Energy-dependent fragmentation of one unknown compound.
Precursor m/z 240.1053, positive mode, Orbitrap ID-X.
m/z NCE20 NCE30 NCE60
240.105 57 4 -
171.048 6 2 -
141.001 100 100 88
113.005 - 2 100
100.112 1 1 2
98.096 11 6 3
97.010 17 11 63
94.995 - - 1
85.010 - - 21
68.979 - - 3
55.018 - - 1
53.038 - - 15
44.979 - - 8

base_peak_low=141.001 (C6H5O2S+); base_peak_high=113.005 (C5H5OS+)
1. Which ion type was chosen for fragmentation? [M+H]+
2. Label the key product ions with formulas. 141.001 C6H5O2S+, 113.005 C5H5OS+, 98.096 C6H12N+, 97.010 C5H5S+, 85.010 C4H5S+, 53.038 C4H5+
3. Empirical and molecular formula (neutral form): C12H17NO2S
4. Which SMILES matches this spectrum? N1(Cc2ccc(C(=O)O)s2)CCCC(C)C1
